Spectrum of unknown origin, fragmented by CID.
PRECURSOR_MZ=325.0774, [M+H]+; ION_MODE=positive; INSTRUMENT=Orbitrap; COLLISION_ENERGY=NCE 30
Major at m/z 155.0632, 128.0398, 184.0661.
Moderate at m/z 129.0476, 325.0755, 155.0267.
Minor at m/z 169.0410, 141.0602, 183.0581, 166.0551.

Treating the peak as [M+H]+ leaves a neutral of 325.0774 - 1.0073 = 324.0701 Da.
Got 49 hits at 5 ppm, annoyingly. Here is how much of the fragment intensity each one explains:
C15H17ClN2O2S +0.6 ppm, 100%
C8H17ClN8S2 -1.5 ppm, 100%
C10H18Cl2N6S +3.2 ppm, 100%
Fragment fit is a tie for C15H17ClN2O2S and C8H17ClN8S2. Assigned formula C15H17ClN2O2S (+0.6 ppm, RDBE 8).
Sub-formulas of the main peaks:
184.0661 C8H12N2OS+, loss of C7H6ClO
155.0632 C7H11N2S+, loss of C8H7ClO2
155.0267 C6H7N2OS+, loss of C9H11ClO
129.0476 C5H9N2S+, loss of C10H9ClO2
128.0398 C5H8N2S+, loss of C10H10ClO2
Structural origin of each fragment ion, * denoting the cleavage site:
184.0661 *C(C)C(=O)Nc1nc(C)c(C)s1
155.0267 *C(=O)Nc1nc(C)c(C)s1
129.0476 *Nc1nc(C)c(C)s1
128.0398 *Nc1nc(C)c(C)s1
Record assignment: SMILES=Cc1cc(Cl)ccc1OC(C)C(=O)Nc1nc(C)c(C)s1; formula=C15H17ClN2O2S
